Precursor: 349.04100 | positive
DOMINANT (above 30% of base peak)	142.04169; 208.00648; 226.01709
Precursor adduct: [M+H]+. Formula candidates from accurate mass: C8H15Cl2FN6O2S (-0.3 ppm), C16H13ClN2O3S (+0.5 ppm), C14H15ClF2N2S2 (+1.1 ppm); 71 CHNOPSFCl formulas within 5 ppm. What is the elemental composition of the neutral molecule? C16H13ClN2O3S. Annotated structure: Cc1ccc(NC(=O)c2c(O)c3sccc3n(C)c2=O)c(Cl)c1. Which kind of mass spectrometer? Orbitrap ID-X. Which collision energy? NCE 20%.
